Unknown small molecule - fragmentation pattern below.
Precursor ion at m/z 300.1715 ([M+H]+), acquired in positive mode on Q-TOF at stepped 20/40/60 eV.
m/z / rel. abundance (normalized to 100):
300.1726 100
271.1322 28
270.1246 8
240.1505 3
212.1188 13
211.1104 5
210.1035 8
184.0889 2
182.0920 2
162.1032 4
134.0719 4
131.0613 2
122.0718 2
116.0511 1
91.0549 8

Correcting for [M+H]+, the parent compound comes out at 300.1715 - 1.0073 = 299.1642 Da.
Of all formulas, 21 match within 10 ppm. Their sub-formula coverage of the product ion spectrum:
C15H26NO3P -2.7 ppm, 91%
C17H21N3O2 +2.8 ppm, 100%
C12H22ClN7 +5.7 ppm, 93%
C10H18FN9O +8.0 ppm, 100%
Tied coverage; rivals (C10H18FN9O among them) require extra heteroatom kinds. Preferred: C17H21N3O2, +2.8 ppm, RDBE 9.
Fragment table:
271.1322 C15H17N3O2+, loss of C2H5
270.1246 C15H16N3O2+, loss of C2H6
212.1188 C13H14N3+, loss of C4H8O2
210.1035 C13H12N3+, loss of C4H10O2
162.1032 C9H12N3+, loss of C8H10O2
134.0719 C7H8N3+, loss of C10H14O2
91.0549 C7H7+, loss of C10H15N3O2; benzyl/tropylium
Spectrum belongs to methyl 3-(1-phenylpropyl)-5H,6H,7H,8H-[1,2,4]triazolo[4,3-a]pyridine-7-carboxylate (C17H21N3O2); structure given as C(CC)(c1ccccc1)c1nnc2n1CCC(C(=O)OC)C2.
